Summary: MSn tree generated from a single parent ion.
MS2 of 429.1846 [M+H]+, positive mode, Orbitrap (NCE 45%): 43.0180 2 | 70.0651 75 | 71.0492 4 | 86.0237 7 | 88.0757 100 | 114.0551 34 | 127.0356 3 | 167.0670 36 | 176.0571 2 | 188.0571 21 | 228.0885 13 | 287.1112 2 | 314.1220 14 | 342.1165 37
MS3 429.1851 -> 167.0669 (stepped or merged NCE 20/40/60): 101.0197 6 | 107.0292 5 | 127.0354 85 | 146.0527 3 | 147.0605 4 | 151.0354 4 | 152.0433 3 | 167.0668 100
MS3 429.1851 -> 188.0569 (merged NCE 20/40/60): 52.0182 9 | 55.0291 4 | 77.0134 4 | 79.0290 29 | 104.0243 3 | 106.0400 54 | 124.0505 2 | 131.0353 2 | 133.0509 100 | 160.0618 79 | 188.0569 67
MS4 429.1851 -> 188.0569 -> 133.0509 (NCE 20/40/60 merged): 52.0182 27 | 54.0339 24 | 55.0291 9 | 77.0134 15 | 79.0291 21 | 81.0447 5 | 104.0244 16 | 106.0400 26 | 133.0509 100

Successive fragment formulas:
C21H23F2N6O2+ -(C11H14N6O2)-> C10H9F2+
C21H23F2N6O2+ -(C13H17F2NO)-> C8H6N5O+ -(C2HNO)-> C6H5N4+
Q: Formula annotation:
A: C21H22F2N6O2
Q: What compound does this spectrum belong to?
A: Larotrectinib
Q: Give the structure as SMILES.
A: O=C(Nc1cnn2ccc(N3CCCC3c3cc(F)ccc3F)nc12)N1CCC(O)C1
